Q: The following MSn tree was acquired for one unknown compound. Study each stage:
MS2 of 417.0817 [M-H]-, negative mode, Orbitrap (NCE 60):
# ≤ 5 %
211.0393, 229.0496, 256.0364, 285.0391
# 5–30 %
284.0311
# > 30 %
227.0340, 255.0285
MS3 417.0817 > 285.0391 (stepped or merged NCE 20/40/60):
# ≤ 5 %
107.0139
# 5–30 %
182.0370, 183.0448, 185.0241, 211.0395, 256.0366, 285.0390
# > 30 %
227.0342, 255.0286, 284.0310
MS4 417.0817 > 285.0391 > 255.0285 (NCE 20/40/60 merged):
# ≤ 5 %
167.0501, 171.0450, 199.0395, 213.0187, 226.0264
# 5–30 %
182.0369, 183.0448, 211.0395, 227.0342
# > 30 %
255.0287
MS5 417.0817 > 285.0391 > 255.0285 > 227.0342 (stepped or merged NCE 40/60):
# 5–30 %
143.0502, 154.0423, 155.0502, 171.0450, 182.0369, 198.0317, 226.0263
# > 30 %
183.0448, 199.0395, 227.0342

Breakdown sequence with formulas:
C20H17O10- -(C5H8O4)-> C15H9O6- -(CH2O)-> C14H7O5- -(CO)-> C13H7O4-
- Neutral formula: C20H18O10
- How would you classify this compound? Flavonoids / Flavonoid glycosides
- 2D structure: O=c1c(OC2OCC(O)C(O)C2O)c(-c2ccc(O)cc2)oc2cc(O)cc(O)c12
- Source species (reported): Rosa gallica, Rosa chinensis
